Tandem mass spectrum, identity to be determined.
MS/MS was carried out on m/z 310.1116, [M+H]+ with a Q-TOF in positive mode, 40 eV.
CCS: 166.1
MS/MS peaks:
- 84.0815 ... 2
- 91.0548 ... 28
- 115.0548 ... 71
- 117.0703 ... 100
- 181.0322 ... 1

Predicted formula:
C15H19NO4S
Deduced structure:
CC1CCC(C(=O)O)N1S(=O)(=O)C1CC1c1ccccc1
